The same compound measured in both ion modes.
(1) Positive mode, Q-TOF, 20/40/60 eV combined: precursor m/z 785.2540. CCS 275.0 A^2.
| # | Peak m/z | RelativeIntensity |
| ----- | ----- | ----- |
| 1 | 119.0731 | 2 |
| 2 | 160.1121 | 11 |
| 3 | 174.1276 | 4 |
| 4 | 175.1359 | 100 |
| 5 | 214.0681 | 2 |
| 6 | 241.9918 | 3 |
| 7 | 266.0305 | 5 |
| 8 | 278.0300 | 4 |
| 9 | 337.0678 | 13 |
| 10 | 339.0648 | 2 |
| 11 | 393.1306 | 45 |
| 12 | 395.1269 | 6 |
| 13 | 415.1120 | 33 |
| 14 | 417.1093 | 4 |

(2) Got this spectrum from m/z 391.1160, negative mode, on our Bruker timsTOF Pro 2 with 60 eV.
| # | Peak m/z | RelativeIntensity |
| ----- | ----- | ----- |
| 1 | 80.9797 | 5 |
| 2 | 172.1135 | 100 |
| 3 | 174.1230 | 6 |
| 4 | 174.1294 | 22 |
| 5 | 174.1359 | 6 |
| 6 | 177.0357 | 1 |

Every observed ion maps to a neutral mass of 392.1234 from 785.2540 as [2M+H]+, 392.1233 from 391.1160 as [M-H]-.
Formula	C19H24N2O3S2
Fragments	from the [2M+H]+ precursor, 337.0678 C15H17N2O3S2+, 266.0305 C12H12NO2S2+, 175.1359 C12H17N+, 174.1276 C12H16N+, 160.1121 C11H14N+
Smiles	CC(=O)NCc1ccc(S(=O)(=O)N2CCc3cc(C(C)(C)C)ccc32)s1
Name	N-({5-[(5-tert-butyl-2,3-dihydro-1H-indol-1-yl)sulfonyl]thiophen-2-yl}methyl)acetamide
